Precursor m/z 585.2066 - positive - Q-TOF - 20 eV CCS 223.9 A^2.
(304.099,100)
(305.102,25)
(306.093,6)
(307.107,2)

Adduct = [2M+Na]+
Formula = C14H19NO3S
Fragments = 304.099 C14H19NNaO3S+
